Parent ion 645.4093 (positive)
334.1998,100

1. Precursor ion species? [2M+Na]+
2. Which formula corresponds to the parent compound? C17H29NO4
3. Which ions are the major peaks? 334.1998 C17H29NNaO4+
4. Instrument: Bruker timsTOF Pro 2
5. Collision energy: 40 eV
6. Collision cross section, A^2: 261.4
